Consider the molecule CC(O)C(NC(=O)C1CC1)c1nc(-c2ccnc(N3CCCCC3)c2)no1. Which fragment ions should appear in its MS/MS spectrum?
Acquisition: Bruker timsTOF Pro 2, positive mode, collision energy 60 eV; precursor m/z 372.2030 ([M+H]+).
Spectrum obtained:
69.0703 4 C5H9+
103.0293 7 C6H3N2+
105.0450 5 C6H5N2+
120.0562 10 C6H6N3+
132.0559 93
136.0512 2 C6H6N3O+
146.0711 3 C8H8N3+
147.0679 3 C7H7N4+
148.0508 14 C7H6N3O+
158.0717 13 C9H8N3+
162.1154 4 C10H14N2+
174.0676 3 C9H8N3O+
175.0625 3 C8H7N4O+
186.1028 37
188.1186 100
202.0976 9
203.1301 3 C11H15N4+
204.1131 23
231.1240 5 C12H15N4O+
256.1195 2 C13H14N5O+
CCS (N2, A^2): 202.2
